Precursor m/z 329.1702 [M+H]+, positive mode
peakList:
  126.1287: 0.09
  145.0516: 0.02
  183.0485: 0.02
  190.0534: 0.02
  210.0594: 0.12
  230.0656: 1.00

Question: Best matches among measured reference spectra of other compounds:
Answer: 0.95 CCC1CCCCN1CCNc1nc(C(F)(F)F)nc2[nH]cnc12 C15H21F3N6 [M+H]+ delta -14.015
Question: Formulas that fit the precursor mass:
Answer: C18H29ClOS (+0.5 ppm), C14H19F3N6 (+1.8 ppm), C19H24N2OS (+6.1 ppm), C8H22ClFN10O (-6.5 ppm), C17H26FO3P (+7.8 ppm); 42 CHNOPSFCl formulas within 10 ppm
Question: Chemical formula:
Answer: C14H19F3N6
Question: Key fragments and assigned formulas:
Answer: 230.0656 C8H7F3N5+; 210.0594 C8H6F2N5+; 126.1287 C8H16N+
Question: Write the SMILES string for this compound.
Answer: FC(F)(F)c1nc(NCCN2CCCCCC2)c2nc[nH]c2n1
Question: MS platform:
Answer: Bruker timsTOF Pro 2
Question: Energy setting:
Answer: 40 eV
Question: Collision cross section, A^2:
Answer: 168.2
